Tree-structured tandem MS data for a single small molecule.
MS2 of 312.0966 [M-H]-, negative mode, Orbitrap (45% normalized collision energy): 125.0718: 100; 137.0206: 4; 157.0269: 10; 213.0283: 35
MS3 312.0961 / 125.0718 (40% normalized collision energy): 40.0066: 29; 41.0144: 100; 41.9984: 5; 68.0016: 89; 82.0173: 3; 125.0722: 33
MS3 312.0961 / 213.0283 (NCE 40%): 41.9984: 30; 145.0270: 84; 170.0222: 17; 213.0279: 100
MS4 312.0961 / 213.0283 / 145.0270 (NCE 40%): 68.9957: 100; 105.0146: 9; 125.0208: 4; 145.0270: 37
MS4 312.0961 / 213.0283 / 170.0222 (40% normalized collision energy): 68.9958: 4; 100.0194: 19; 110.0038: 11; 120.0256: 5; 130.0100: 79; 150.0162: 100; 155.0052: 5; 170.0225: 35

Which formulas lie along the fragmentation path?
C14H13F3N3O2-, minus C5H9NO gives C9H4F3N2O-, minus C2N2O gives C7H4F3-
C14H13F3N3O2-, minus C5H9NO gives C9H4F3N2O-, minus CHNO gives C8H3F3N-
Formula: C14H14F3N3O2
Smiles: CCCCC(=O)Nc1nnc(-c2ccc(C(F)(F)F)cc2)o1
